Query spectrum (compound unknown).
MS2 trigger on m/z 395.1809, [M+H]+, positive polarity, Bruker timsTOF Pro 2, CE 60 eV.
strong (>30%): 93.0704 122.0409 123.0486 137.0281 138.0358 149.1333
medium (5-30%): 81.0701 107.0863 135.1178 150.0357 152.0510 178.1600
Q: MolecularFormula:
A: C20H27FN2O3S
Q: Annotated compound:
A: N-[(adamantan-1-yl)methyl]-5-fluoro-2-methanesulfonamido-N-methylbenzamide
Q: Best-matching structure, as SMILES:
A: c1cc(NS(C)(=O)=O)c(C(=O)N(C)CC23CC4CC(CC(C4)C2)C3)cc1F
